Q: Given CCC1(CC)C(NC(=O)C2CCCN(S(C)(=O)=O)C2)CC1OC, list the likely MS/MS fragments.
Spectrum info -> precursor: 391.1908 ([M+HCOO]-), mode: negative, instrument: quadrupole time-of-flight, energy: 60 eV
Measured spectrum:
dominant | 124.1143,235.1816
intermediate | 78.9856,93.9964,108.0457,120.0132,127.0876,153.1039,162.0583,188.0370
minor | 83.0485,96.0453,110.0625,206.1526
Ion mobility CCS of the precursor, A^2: 192.5
